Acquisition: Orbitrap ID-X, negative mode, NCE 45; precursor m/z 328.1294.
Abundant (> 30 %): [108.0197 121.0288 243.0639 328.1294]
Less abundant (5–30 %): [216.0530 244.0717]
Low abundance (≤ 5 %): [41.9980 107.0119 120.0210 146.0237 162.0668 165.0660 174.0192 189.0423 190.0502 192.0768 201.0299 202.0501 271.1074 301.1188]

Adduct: [M-H]-
Neutral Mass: 329.1376
Precursor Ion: C17H18N3O4-
Diagnostic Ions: 41.9980 = cyanate
Formula: C17H19N3O4
Rdbe: 10
Smiles: COC(=O)c1ccc(C(=O)Nc2cnn(C3CCOCC3)c2)cc1
